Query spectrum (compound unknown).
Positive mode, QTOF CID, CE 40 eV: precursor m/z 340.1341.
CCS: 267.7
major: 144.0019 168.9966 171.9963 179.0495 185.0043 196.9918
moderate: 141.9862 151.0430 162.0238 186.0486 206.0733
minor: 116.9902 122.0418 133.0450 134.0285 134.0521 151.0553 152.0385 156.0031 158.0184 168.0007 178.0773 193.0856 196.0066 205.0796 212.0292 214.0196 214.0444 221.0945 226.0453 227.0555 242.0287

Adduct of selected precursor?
[M+H]+
Molecular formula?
C15H19ClFN5O
Structural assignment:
CC(C)N(C(=O)c1nnn(C(C)(C)C)n1)c1ccc(F)cc1Cl
